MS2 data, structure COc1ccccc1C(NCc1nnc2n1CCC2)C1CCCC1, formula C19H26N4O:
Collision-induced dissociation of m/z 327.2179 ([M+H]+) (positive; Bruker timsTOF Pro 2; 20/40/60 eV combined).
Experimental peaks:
- 91.055 = 54 = C7H7+
- 93.070 = 5 = C7H9+
- 110.072 = 17 = C5H8N3+
- 121.066 = 100 = C8H9O+
- 139.098 = 46 = C6H11N4+
- 189.128 = 16 = C13H17O+
- 327.219 = 7 = C19H27N4O+
